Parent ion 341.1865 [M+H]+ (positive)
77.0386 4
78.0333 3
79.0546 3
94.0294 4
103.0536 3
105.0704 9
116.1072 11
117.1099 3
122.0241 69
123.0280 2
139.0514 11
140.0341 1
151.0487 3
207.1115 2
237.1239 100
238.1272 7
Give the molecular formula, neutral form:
C20H24N2O3
Detected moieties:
amide, benzene ring, pyridine
Connectivity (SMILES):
CC(Oc1ccc(C(=O)NCCC2CCCO2)cn1)c1ccccc1
MS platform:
Bruker timsTOF Pro 2
Collision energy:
20/40/60 eV combined
Collision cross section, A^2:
268.4
